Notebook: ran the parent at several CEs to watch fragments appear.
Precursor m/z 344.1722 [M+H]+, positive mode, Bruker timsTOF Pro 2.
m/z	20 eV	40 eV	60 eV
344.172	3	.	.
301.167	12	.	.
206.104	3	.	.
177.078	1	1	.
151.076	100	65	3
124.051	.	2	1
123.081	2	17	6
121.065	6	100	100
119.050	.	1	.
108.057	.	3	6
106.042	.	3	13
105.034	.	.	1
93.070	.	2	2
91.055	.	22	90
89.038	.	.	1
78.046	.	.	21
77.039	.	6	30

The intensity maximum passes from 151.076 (C9H11O2+) at low energy to 121.065 (C8H9O+) at high energy.
Fragments: 301.167 C16H21N4O2+; 151.076 C9H11O2+; 123.081 C8H11O+; 121.065 C8H9O+; 106.042 C5H4N3+; 91.055 C7H7+; 78.046 C6H6+; 77.039 C6H5+
Formula: C17H21N5O3
Smiles: COc1ccc(OC)c(CNC(=O)Nc2cc(C)n(CCC#N)n2)c1
Name: 3-[1-(2-cyanoethyl)-5-methyl-1H-pyrazol-3-yl]-1-[(2,5-dimethoxyphenyl)methyl]urea
